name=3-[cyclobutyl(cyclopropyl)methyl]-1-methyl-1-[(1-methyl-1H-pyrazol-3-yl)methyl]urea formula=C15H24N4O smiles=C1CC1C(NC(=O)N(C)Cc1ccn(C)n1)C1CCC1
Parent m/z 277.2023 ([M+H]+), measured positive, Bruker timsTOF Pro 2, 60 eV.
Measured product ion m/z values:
tall (over 30%):
95.0609 [C5H7N2+]
medium (5 to 30%):
79.0548 [C6H7+], 83.0612 [C4H7N2+]
short (up to 5%):
65.0388 [C5H5+], 67.0544 [C5H7+], 81.0700 [C6H9+]
CCS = 243.7
